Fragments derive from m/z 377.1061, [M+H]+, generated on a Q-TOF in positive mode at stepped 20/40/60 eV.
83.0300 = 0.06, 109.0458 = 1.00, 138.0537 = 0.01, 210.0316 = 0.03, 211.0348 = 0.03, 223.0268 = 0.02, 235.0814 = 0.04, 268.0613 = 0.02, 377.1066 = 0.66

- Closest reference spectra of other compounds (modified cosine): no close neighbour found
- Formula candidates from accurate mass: C18H18FN2O4P (0.0 ppm), C11H20Cl2F2N6O2 (-1.2 ppm), C15H16F4N4OS (+1.9 ppm), C16H18F2O8 (+4.9 ppm), C14H14FN8O2P (+7.1 ppm); 144 CHNOPSFCl formulas within 10 ppm
- What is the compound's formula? C15H16F4N4OS
- Interpreted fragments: 235.0814 C8H13F2N4S+
- SMILES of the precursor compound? c1cc(F)ccc1CSc1nnc(N2CCOCC2)n1CC(F)(F)F
